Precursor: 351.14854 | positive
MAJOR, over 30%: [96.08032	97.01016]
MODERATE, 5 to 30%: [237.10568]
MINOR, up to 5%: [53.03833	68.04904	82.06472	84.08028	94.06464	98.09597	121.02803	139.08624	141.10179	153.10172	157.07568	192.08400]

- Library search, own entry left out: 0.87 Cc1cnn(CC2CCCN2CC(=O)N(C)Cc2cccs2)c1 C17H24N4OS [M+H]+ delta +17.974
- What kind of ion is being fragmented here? [M+H]+
- Which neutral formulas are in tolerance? C16H22N4O3S (0.0 ppm), C14H16F2N8O (-0.7 ppm), C11H25F3N4OS2 (-2.6 ppm), C13H20F2N4O5 (+3.1 ppm); 34 CHNOPSFCl formulas within 5 ppm
- Suggest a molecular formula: C16H22N4O3S
- Interpreted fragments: 237.10568 C12H17N2OS+; 98.09597 C6H12N+; 97.01016 C5H5S+; 96.08032 C6H10N+
- Groups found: amide, methoxy, tertiary amine, piperidine, thiophene
- Enter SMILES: C1CCCN(CC(=O)NCc2cccs2)C1c1nc(COC)no1
- MS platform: Orbitrap ID-X
- Energy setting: NCE 60%
